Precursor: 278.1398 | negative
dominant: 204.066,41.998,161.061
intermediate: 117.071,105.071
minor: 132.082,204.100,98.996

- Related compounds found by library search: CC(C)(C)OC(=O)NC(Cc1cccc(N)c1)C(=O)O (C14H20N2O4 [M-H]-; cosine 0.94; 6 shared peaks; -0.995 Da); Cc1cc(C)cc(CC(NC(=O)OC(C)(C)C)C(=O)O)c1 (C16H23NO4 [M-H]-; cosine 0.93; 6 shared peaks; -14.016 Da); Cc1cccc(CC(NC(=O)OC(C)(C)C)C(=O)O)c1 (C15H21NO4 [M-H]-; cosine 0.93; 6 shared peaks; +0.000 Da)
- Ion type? [M-H]-
- Possible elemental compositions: C15H21NO4 (+0.1 ppm), C9H22N5O3P (+3.8 ppm), C12H22FNO5 (-4.0 ppm); 9 CHNOPSFCl formulas within 5 ppm
- Formula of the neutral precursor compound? C15H21NO4
- Structure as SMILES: Cc1ccc(CC(NC(=O)OC(C)(C)C)C(=O)O)cc1
- Instrument: Orbitrap ID-X, MSn scans merged into one pseudo-MS2
- Collision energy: NCE 15/20/40/60 merged
